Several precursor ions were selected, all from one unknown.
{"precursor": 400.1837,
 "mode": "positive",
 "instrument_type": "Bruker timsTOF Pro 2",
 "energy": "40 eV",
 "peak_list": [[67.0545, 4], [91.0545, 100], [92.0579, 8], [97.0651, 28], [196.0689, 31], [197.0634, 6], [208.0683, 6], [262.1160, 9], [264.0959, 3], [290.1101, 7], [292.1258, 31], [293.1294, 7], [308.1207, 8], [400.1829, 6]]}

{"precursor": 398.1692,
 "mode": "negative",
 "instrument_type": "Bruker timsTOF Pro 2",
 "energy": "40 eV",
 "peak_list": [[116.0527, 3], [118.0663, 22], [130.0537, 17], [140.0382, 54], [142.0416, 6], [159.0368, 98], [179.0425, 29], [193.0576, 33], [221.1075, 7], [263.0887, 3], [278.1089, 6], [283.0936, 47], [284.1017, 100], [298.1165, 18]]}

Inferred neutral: 399.1764 from 400.1837 as [M+H]+; 399.1765 from 398.1692 as [M-H]-
FORMULA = C22H23F2N3O2
FRAGMENTS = from the [M-H]- precursor, 284.1017 C16H12F2N3-; 193.0576 C10H7F2N2-; 179.0425 C9H5F2N2-; 159.0368 C9H4FN2-; 140.0382 C9H4N2-
SMILES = OC1(CN(Cc2ccccc2)c2nc(C(F)F)nc3ccccc23)CCOCC1
